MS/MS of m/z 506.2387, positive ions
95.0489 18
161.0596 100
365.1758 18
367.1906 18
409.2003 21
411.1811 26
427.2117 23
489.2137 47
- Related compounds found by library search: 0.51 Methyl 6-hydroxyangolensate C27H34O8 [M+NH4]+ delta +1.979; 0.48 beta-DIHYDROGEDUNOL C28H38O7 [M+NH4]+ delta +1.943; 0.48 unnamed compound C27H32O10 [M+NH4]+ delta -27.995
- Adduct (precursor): [M+NH4]+
- Possible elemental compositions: C26H32O9 (+0.5 ppm), C19H30ClFN8O4 (-2.8 ppm), C15H33F5N6O2S2 (+4.5 ppm); 140 CHNOPSFCl formulas within 5 ppm
- Best-fit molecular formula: C26H32O9
- Class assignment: Triterpenoids
- Biosynthetic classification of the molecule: Terpenoids / Triterpenoids
- Molecular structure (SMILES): CC1(C)OC(=O)CC(O)C2(C)C1CC(=O)C1(C)C2C(O)CC2(C)C(c3ccoc3)OC(=O)C3OC321
- Which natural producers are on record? Clausena excavata
- Which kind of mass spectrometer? Orbitrap ID-X
- Which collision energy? NCE 20
